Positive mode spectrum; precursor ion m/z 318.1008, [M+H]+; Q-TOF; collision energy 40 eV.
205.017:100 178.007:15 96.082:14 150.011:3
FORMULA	C16H16ClN3O2
FRAGMENTS	205.017 C10H6ClN2O+; 96.082 C6H10N+
NAME	5-[3-(3-chlorophenyl)-1H-pyrazole-4-carbonyl]-5-azaspiro[2.4]heptan-7-ol
SMILES	O=C(c1c[nH]nc1-c1cccc(Cl)c1)N1CC(O)C2(CC2)C1
